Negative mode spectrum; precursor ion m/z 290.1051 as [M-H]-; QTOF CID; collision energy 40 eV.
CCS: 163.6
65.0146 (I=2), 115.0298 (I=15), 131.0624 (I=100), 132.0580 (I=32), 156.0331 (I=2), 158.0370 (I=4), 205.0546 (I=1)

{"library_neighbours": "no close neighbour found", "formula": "C16H13N5O", "precursor_ion": "C16H12N5O-", "fragments": "158.0370 C8H4N3O-; 132.0580 C7H6N3-; 131.0624 C8H7N2-; 115.0298 C7H3N2-", "smiles": "N#Cc1ccc(C)c(NC(=O)c2cnn3ccc(C)nc23)c1"}
